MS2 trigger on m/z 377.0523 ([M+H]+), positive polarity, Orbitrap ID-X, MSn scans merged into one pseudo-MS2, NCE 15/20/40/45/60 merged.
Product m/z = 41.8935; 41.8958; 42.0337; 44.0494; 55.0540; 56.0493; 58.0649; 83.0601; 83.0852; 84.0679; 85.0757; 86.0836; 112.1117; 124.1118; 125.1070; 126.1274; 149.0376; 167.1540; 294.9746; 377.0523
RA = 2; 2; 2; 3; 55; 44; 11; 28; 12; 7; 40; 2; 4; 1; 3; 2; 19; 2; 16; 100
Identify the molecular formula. C14H21BrN2O3S
Proposed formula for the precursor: C14H22BrN2O3S+
Assign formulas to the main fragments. 149.0376 C4H9N2O2S+, 85.0757 C4H9N2+, 83.0601 C4H7N2+, 56.0493 C3H6N+, 55.0540 C4H7+
Which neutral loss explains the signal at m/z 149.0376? C10H13BrO
SMILES: O=S(=O)(c1ccc(Br)o1)N1CCN(C2CCCCC2)CC1
